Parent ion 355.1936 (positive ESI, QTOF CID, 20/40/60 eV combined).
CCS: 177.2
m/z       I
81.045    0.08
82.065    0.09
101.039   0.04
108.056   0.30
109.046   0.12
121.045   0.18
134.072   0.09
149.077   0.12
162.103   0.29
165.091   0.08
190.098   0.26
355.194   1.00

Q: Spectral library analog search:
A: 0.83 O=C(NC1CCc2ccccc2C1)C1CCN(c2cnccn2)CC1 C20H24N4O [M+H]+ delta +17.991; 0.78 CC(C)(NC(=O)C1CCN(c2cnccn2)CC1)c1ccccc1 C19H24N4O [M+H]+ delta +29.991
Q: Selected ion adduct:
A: [M+H]+
Q: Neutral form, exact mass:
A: 354.1856
Q: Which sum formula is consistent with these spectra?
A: C20H23FN4O
Q: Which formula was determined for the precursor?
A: C20H24FN4O+
Q: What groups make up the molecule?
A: amide, benzene ring, piperidine, aryl fluoride
Q: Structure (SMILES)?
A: O=C(NCC1(c2ccc(F)cc2)CC1)C1CCN(c2cnccn2)CC1
